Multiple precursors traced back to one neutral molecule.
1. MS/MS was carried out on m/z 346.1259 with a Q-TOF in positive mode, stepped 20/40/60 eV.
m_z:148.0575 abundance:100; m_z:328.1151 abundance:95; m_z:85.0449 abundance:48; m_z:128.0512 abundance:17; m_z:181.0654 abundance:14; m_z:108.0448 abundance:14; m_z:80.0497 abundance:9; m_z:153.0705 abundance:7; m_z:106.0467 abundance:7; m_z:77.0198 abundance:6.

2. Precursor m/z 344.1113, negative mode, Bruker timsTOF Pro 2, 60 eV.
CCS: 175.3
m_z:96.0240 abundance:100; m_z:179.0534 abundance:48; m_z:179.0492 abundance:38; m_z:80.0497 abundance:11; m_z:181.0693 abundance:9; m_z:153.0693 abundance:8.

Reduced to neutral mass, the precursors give 345.1186 from 346.1259 as [M+H]+, 345.1186 from 344.1113 as [M-H]-.
What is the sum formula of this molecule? C19H17F2NO3. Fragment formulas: from the [M-H]- precursor, 179.0492 C13H7O-; 153.0693 C12H9-; 80.0497 C5H6N-. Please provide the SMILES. O=C(O)c1ccccc1-c1ccccc1C(=O)N1CCCC(F)(F)C1.
